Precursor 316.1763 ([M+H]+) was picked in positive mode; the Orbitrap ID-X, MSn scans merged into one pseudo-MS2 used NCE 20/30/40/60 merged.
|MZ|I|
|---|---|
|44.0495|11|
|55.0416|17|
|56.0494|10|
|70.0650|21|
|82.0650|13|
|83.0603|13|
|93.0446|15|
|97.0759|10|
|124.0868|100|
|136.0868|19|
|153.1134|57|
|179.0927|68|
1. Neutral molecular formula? C16H21N5O2
2. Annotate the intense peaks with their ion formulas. 179.0927 C8H11N4O+, 153.1134 C7H13N4+, 136.0868 C7H10N3+, 124.0868 C6H10N3+, 93.0446 C5H5N2+, 44.0495 C2H6N+
3. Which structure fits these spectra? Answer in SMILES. COc1ccc(NC(=O)NCc2nccc(N(C)C)n2)c(C)c1
